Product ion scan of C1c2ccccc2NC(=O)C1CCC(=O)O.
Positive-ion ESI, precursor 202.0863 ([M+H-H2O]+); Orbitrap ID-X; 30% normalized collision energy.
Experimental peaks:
over 30% | 132.044	174.091
5 to 30% | 146.060	146.096	158.060
up to 5% | 118.065	202.086
